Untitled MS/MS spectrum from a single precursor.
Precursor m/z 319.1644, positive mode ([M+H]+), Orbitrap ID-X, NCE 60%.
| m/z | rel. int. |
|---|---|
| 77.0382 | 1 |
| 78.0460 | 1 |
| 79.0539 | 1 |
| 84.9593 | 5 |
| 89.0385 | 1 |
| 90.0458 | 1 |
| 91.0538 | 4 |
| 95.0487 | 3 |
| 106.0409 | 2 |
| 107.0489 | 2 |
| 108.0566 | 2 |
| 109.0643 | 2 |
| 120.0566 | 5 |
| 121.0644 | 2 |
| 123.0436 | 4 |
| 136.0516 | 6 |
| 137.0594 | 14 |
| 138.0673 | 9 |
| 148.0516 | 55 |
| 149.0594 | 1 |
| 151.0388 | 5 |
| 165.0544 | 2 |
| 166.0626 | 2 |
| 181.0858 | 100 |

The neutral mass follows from [M+H]+ as 319.1644 - 1.0073 = 318.1571 Da.
With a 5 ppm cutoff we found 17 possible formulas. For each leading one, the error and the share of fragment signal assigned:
C12H23ClN6O2 +0.1 ppm, 73%
C11H23N6O3P +0.6 ppm, 98%
C10H19FN8O3 +2.2 ppm, 98%
C17H22N2O4 -2.6 ppm, 98%
C10H22N8O2S -4.8 ppm, 98%
Parsimony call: C17H22N2O4 (-2.6 ppm, RDBE 8) beats C11H23N6O3P, which covers the fragments equally but needs more heteroatom kinds.
Diagnostic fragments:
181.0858 C10H13O3+, loss of C7H10N2O
151.0388 C8H7O3+, loss of C9H16N2O
148.0516 C9H8O2+, loss of C8H15N2O2
138.0673 C8H10O2+, loss of C9H13N2O2
137.0594 C8H9O2+, loss of C9H14N2O2
136.0516 C8H8O2+, loss of C9H15N2O2
120.0566 C8H8O+, loss of C9H15N2O3
Here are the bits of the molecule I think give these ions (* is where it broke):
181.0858 *Cc1cc(OC)c(OC)c(OC)c1
What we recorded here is 2-(2-pyridinyloxy)-N-(3,4,5-trimethoxybenzyl)ethanamine, with formula C17H22N2O4 and SMILES COc1cc(CNCCOc2ccccn2)cc(OC)c1OC.
